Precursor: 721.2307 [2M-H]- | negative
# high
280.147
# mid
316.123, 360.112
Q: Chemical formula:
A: C18H20ClN3O3
Q: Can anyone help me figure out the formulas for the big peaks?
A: 360.112 C18H19ClN3O3-; 316.123 C17H19ClN3O-
Q: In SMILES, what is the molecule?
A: c1(C(=O)Nc2ccc(Cl)c(C(=O)O)c2)cn(C)nc1C1CCCCC1
Q: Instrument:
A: Bruker timsTOF Pro 2
Q: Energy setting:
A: 60 eV
Q: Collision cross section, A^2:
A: 266.6
